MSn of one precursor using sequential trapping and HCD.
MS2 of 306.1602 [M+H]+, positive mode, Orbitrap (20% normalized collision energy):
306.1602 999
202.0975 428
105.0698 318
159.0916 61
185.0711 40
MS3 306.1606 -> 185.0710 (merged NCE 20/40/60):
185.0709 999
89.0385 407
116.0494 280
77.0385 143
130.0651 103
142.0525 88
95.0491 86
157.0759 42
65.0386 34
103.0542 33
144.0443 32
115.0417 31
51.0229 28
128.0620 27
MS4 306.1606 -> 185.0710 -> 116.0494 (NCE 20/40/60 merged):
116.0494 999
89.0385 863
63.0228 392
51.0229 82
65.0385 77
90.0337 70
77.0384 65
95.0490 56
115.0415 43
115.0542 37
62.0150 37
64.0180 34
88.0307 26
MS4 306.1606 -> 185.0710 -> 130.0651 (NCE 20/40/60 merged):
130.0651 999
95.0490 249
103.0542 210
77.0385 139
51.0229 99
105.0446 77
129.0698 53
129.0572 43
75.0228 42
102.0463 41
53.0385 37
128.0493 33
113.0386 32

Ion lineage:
C19H20N3O+ -(C8H11N)-> C11H9N2O+ -(C3H3NO)-> C8H6N+
C19H20N3O+ -(C8H11N)-> C11H9N2O+ -(C2HNO)-> C9H8N+
What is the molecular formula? C19H19N3O. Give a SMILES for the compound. Cc1cc(C(=O)NC(C)c2ccccc2)n(-c2ccccc2)n1.
